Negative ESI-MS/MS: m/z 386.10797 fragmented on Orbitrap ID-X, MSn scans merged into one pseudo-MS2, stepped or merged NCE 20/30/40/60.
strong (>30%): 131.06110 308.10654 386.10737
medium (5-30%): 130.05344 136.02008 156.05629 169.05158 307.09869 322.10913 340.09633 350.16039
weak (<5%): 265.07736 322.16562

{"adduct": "[M-H]-", "formula": "C18H18FN5O2S", "fragments": "308.10654 C17H13FN4O-, 307.09869 C17H12FN4O-, 169.05158 C9H5N4-", "groups": "methoxy; aniline nitrogen; benzene ring; aryl fluoride", "smiles": "c1cc(CS(C)(=N)=O)cc(Nc2ncnc(-c3ccc(F)cc3OC)n2)c1", "name": "Atuveciclib"}
